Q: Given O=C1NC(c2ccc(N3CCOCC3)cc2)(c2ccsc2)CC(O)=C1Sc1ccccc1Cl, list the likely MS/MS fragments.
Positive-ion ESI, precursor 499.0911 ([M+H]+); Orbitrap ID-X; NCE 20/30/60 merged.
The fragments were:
138.9944 / 19 | 142.9716 / 100 | 154.9716 / 8 | 182.9666 / 10 | 190.0863 / 28 | 202.0860 / 7 | 210.9616 / 22 | 213.0608 / 9 | 225.0609 / 7 | 226.0450 / 7 | 228.9721 / 9 | 253.0558 / 45 | 254.0635 / 8 | 270.0949 / 12 | 271.1026 / 11 | 298.0900 / 53 | 311.0977 / 15 | 339.0920 / 14 | 482.0639 / 40 | 499.0904 / 10
